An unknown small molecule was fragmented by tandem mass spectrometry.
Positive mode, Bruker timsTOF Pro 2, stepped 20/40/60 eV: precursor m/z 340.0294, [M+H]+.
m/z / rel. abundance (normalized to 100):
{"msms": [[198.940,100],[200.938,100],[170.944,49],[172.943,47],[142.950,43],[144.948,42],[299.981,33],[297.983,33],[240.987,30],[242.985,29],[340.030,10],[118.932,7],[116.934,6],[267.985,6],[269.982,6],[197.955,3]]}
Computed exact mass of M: 339.0219
What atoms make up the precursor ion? C13H15BrN3O3+
Q: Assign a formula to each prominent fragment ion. 198.940 C7H4BrO2+; 170.944 C6H4BrO+; 142.950 C5H4Br+
Fragment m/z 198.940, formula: C7H4BrO2+
m/z 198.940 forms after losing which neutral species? C6H11N3O
What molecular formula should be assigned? C13H14BrN3O3
Sum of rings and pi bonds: 8
Can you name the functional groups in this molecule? amide, benzene ring, aryl bromide
Structural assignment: N(C(=O)c1cc(Br)cc(OC(C)C)c1)c1nonc1C
